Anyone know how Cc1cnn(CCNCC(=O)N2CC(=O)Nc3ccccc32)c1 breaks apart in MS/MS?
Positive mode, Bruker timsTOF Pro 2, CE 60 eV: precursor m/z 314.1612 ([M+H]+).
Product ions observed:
83.0620 45 C4H7N2+
92.0506 47 C6H6N+
109.0772 21 C6H9N2+
119.0611 40 C7H7N2+
129.0456 28 C8H5N2+
131.0613 15 C8H7N2+
132.0689 28 C8H8N2+
133.0771 100 C8H9N2+
Collision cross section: 176.9
